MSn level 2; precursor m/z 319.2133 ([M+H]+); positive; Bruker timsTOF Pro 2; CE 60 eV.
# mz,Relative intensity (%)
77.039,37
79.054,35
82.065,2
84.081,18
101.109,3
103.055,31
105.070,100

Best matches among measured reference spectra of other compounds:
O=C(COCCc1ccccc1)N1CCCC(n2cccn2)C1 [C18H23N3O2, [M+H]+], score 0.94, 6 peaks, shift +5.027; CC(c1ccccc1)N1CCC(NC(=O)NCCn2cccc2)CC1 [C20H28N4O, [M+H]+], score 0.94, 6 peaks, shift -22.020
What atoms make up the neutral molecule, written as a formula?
C17H26N4O2
Assigned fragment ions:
105.070 C8H9+; 103.055 C8H7+; 84.081 C5H10N+; 79.054 C6H7+; 77.039 C6H5+
Annotated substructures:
amide, tertiary amine, urea, benzene ring, piperidine
Any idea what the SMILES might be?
CC(NC(N)=O)C(=O)NC1CCN(C(C)c2ccccc2)CC1
